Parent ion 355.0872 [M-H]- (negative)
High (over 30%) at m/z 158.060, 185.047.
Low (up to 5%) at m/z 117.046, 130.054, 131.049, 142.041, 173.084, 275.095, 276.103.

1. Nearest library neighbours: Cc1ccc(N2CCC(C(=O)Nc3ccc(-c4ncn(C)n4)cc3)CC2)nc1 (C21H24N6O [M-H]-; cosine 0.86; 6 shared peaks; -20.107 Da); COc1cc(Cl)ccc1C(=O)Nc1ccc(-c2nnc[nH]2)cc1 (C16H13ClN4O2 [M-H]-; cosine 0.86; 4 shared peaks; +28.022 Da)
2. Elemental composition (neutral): C17H16N4O3S
3. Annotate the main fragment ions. 276.103 C16H12N4O-, 185.047 C9H5N4O-
4. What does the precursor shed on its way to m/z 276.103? CH3O2S
5. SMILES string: CS(=O)(=O)Cc1ccc(C(=O)Nc2cccc(-c3ncn[nH]3)c2)cc1
6. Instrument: Orbitrap ID-X
7. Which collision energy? NCE 60
